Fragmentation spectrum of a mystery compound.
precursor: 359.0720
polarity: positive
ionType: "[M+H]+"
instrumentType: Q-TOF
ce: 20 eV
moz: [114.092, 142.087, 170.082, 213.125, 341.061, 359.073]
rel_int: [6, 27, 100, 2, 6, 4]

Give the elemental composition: C13H19BrN4O3. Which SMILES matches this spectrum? O=C(CN1CCCCC(O)C1=O)NCCn1cc(Br)cn1. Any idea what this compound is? N-[2-(4-bromo-1H-pyrazol-1-yl)ethyl]-2-(3-hydroxy-2-oxoazepan-1-yl)acetamide.
